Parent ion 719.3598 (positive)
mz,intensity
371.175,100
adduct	[2M+Na]+
neutral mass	348.1849
formula	C19H25FN2O3
instrument	Bruker timsTOF Pro 2
collision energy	20 eV
ccs	264.7
